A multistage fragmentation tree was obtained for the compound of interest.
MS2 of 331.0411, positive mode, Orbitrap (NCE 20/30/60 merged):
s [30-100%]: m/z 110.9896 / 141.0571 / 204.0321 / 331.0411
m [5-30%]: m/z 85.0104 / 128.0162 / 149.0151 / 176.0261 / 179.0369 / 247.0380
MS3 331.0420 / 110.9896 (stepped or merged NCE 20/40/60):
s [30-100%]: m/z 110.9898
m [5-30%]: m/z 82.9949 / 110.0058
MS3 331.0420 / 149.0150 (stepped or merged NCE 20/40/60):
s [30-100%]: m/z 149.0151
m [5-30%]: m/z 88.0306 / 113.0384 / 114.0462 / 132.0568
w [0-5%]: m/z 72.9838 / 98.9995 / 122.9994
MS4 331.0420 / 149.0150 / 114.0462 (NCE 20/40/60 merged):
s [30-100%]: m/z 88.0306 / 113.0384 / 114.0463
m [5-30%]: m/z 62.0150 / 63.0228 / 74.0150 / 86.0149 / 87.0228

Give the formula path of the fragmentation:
C15H12ClN4OS+, minus C10H9ClN4 gives C5H3OS+
PRECURSOR_TYPE: [M+H]+
Which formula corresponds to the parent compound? C15H11ClN4OS
Can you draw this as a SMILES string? O=C(NN=Cc1cn[nH]c1-c1ccc(Cl)cc1)c1cccs1
